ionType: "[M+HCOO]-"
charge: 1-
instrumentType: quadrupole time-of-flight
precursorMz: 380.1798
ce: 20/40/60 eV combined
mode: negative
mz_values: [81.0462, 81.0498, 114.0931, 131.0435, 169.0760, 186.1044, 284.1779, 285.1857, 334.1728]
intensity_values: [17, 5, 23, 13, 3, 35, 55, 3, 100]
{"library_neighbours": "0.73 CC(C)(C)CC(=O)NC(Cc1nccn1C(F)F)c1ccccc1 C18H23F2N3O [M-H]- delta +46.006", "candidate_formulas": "C18H23F2N3O (+2.0 ppm), C12H26ClN7O2 (-6.1 ppm), C15H27F2N3OS (-8.0 ppm); 25 CHNOPSFCl formulas within 10 ppm", "formula": "C18H23F2N3O", "fragments": "334.1728 C18H22F2N3O-, 131.0435 C5H5F2N2-, 114.0931 C6H12NO-, 81.0462 C4H5N2-", "neutral_losses": "CH2O2 (formic acid from the adduct) to 334.1728", "smiles": "CC(C)CCC(=O)NC(Cc1nccn1C(F)F)c1ccccc1"}
